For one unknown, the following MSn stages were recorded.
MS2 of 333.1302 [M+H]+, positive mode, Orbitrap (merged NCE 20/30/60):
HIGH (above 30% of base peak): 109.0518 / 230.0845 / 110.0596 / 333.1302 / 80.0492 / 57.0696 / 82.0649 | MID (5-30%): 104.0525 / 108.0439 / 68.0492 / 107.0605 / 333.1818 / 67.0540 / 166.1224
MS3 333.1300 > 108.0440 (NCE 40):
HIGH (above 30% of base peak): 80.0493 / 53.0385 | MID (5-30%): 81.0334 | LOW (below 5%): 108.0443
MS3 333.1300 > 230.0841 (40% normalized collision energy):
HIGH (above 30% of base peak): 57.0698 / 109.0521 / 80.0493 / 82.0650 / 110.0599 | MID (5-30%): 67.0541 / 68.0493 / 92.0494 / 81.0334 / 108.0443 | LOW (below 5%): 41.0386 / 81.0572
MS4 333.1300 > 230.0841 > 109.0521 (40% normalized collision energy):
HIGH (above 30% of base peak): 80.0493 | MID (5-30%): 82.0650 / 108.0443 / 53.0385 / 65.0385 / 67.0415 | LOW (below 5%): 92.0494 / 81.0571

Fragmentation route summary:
C14H25N2O3S2+ -(C8H19NO2S2)-> C6H6NO+
C14H25N2O3S2+ -(C4H9NS)-> C10H16NO3S+ -(C4H9O2S)-> C6H7NO+
{"formula": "C14H24N2O3S2", "smiles": "CC(C)CS(=O)(=O)NCC(c1ccoc1)N1CCSCC1"}
